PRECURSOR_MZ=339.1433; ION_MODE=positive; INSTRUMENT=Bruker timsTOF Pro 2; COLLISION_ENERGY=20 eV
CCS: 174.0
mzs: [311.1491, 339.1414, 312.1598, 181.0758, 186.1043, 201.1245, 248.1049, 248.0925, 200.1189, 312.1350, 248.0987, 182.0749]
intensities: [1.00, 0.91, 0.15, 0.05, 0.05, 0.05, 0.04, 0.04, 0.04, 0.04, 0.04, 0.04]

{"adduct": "[M+H]+", "formula": "C16H17F3N4O", "smiles": "Cc1nc(CN2CCN(CC(F)(F)F)C(=O)C2)nc2ccccc12", "name": "4-[(4-methylquinazolin-2-yl)methyl]-1-(2,2,2-trifluoroethyl)piperazin-2-one"}
